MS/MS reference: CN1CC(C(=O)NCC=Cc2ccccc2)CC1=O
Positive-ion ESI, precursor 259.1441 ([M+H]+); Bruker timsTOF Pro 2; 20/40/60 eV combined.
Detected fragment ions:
259.144 37
155.082 111
126.056 62
117.070 999
115.055 468
98.061 66
91.054 223
